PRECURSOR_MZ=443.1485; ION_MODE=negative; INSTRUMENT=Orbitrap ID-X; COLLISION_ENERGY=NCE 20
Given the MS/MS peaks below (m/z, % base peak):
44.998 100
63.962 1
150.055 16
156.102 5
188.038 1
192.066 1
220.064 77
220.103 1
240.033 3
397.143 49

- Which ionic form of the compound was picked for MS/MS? [M+HCOO]-
- Can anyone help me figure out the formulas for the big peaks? 397.143 C18H25N2O6S-, 220.064 C8H14NO4S-, 156.102 C8H14NO2-, 150.055 C8H8NO2-, 44.998 CHO2-
- Determine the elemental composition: C18H26N2O6S
- Total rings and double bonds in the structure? 7
- Structure, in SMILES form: c1(C(=O)NCCS(=O)(=O)N2CCC(C(=O)OCC)CC2)ccc(OC)cc1
